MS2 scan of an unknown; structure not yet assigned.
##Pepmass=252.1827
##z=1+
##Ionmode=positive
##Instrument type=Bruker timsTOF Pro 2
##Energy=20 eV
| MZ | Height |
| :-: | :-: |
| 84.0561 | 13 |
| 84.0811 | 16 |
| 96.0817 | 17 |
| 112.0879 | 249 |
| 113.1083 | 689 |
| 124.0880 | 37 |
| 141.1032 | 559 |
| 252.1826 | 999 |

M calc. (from [M+H]+): 252.1827 - 1.0073 = 251.1754 Da
Mass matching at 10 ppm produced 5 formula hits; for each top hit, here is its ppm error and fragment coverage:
C9H22FN5O2 -1.3 ppm, 47%
C12H21N5O +3.2 ppm, 100%
C10H26N3O2P -3.3 ppm, 47%
C11H25NO5 +8.6 ppm, 0%
best_formula=C12H21N5O ppm_error=+3.2 rdbe=5
Assign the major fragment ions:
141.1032 C7H13N2O+, loss of C5H9N3
124.0880 C6H10N3+, loss of C6H12N2O
113.1083 C6H13N2+, loss of C6H9N3O
112.0879 C5H10N3+, loss of C7H12N2O
Bond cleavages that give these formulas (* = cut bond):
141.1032 *CN1CCNC(=O)C1CC
124.0880 *Cc1c(C)nnn1CC
112.0879 *c1c(C)nnn1CC
Correct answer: c1(C)nnn(CC)c1CN1CCNC(=O)C1CC with formula C12H21N5O
Can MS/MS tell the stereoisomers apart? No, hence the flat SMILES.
